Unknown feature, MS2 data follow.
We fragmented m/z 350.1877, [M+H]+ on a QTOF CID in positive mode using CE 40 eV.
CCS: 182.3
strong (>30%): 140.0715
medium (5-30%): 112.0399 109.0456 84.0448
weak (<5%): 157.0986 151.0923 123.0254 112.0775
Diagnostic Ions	109.0456 = fluorobenzyl
Formula	C18H24FN3O3
Rdbe	8
Groups	imide, urea, benzene ring, aryl fluoride
Smiles	CC(C)(CNC(=O)NCCCN1C(=O)CCC1=O)c1ccccc1F
